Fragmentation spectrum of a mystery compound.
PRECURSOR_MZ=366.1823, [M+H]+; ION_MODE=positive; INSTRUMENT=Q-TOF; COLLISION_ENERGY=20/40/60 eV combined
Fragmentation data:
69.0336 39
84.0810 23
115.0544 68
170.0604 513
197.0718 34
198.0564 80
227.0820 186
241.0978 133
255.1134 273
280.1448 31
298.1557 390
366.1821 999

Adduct [M+H]+ -> M = 366.1823 - 1.0073 = 365.1750 Da
Even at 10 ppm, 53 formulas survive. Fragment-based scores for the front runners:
C14H23N9OS +1.1 ppm, 88%
C21H23N3O3 +3.0 ppm, 95%
C16H24ClN7O +5.3 ppm, 98%
C15H24N7O2P +5.8 ppm, 95%
Coverage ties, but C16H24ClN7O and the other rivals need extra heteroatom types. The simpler C21H23N3O3 is right (+3.0 ppm; RDBE 12).
Assigned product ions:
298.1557 C17H20N3O2+, loss of C4H4O
255.1134 C15H15N2O2+, loss of C6H9NO
241.0978 C14H13N2O2+, loss of C7H11NO
227.0820 C13H11N2O2+, loss of C8H13NO
170.0604 C11H8NO+, loss of C10H16N2O2
The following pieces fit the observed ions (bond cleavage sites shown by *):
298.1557 *N1CCCN(C(=O)c2cc(Oc3ccccc3)ccn2)CC1
170.0604 *c1cc(Oc2ccccc2)ccn1
Annotation: O=C(c1cc(Oc2ccccc2)ccn1)N1CCCN(C(=O)C2CC2)CC1, C21H23N3O3
